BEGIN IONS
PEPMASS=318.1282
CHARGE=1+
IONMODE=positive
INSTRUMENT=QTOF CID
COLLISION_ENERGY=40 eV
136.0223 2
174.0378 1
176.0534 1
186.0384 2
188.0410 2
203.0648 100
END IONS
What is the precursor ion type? [M+H]+. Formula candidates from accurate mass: C14H24NO3PS (-1.7 ppm), C15H24ClNO2S (-2.2 ppm), C16H19N3O2S (+3.5 ppm), C9H20FN3O8 (-7.9 ppm), C15H18F3NO3 (-9.3 ppm); 49 CHNOPSFCl formulas within 10 ppm. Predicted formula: C16H19N3O2S. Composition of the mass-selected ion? C16H20N3O2S+. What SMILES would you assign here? O=C(C1CCCN1c1nc2ccccc2s1)N1CCOCC1.
